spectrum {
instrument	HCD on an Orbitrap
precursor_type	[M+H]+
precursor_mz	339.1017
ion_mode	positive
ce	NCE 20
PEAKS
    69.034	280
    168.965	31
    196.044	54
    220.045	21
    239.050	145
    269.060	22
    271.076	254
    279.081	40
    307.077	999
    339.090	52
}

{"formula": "C15H18N2O5S", "smiles": "N1(C(=O)OC)CCc2c(sc(NC(=O)C3CC3)c2C(=O)OC)C1"}
